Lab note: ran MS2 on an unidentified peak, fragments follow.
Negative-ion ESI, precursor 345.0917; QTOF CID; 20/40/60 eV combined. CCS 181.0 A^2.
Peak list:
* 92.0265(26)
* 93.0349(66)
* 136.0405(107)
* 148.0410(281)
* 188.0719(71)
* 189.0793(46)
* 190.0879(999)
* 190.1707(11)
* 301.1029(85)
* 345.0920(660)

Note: [M-H]- assumed; M = 345.0917 + 1.0073 = 346.0990 Da.
10 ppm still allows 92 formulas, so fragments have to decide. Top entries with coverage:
C15H12F2N6O2 0.0 ppm, 99%
C17H18N2O4S +0.7 ppm, 99%
C10H18N8O2S2 -1.3 ppm, 99%
C12H13F3N6O3 -3.3 ppm, 99%
C14H16F2N2O6 +3.9 ppm, 99%
Candidates C17H18N2O4S and C15H12F2N6O2 explain the spectrum equally; C17H18N2O4S is correct (+0.7 ppm, RDBE 10).
Fragment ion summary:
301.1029 C16H17N2O2S-, loss of carbon dioxide (CO2)
190.0879 C11H12NO2-, loss of C6H5NO2S
188.0719 C11H10NO2-, loss of C6H7NO2S
148.0410 C8H6NO2-, loss of C9H11NO2S
136.0405 C7H6NO2-, loss of C10H11NO2S
Give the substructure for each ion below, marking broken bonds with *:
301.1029 *C1CCN(C(=O)c2cccc(OCc3csc(C)n3)c2)C1
190.0879 *Oc1cccc(C(=O)N2CCC(*)C2)c1
188.0719 *Oc1cccc(C(=O)N2CCC(*)C2)c1
Answer: C17H18N2O4S, Cc1nc(COc2cccc(C(=O)N3CCC(C(=O)O)C3)c2)cs1
